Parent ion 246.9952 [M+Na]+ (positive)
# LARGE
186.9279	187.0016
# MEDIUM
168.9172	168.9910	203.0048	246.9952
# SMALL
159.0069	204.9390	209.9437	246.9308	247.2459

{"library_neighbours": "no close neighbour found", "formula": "C9H5FN2O2S", "smiles": "O=C(O)c1csc(-c2ncccc2F)n1", "instrument": "Orbitrap ID-X", "collision_energy": "20% (normalized)"}
